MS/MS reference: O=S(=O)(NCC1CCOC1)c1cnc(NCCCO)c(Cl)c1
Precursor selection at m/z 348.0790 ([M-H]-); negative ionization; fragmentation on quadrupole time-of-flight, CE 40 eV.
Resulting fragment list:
- >30%: 127.007 [C5H4ClN2-] 210.056 211.064 290.036 [C10H13ClN3O3S-] 348.078 [C13H19ClN3O4S-]
- 5-30%: 160.088 169.008 [C6H5N2O2S-] 171.011 175.087 176.094 190.099 254.061 [C10H12N3O3S-] 274.018 275.026 [C10H12ClN2O3S-] 282.090 [C12H16N3O3S-] 302.038 [C11H13ClN3O3S-]
Ion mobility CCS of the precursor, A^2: 188.7
